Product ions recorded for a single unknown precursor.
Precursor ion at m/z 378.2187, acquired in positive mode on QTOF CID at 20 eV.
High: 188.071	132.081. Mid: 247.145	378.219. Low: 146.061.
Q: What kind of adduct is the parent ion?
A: [M+H]+
Q: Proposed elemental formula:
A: C23H27N3O2
Q: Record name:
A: 1-acetyl-N-(propan-2-yl)-N-(5,6,7,8-tetrahydroquinolin-8-yl)-2,3-dihydro-1H-indole-5-carboxamide
Q: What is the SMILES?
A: CC(=O)N1CCc2cc(C(=O)N(C(C)C)C3CCCc4cccnc43)ccc21
